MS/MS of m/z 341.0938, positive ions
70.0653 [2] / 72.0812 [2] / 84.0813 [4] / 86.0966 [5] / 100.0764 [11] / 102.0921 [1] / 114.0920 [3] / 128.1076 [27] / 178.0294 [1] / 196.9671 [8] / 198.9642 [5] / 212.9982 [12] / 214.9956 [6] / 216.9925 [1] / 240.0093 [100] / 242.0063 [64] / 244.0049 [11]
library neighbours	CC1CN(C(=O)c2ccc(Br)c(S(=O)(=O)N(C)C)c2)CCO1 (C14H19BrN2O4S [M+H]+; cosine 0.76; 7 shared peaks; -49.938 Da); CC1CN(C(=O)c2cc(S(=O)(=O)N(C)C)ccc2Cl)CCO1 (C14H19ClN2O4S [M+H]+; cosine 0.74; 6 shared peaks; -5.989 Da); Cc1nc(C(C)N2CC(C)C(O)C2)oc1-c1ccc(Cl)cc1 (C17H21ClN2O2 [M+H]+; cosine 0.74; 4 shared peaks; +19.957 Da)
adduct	[M+H]+
neutral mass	340.0858
candidate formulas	C11H13FN8O2S (-0.3 ppm), C15H18Cl2N4O (+2.2 ppm), C16H10F2N6O (-5.6 ppm), C10H20F3O7P (-9.9 ppm); 99 CHNOPSFCl formulas within 10 ppm
formula	C15H18Cl2N4O
precursor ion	C15H19Cl2N4O+
groups	tertiary amine; benzene ring; aryl chloride
smiles	Clc1cc2ncc(NCCN3CCCOCC3)nc2cc1Cl
instrument	Bruker timsTOF Pro 2
collision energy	40 eV
ccs	175.2
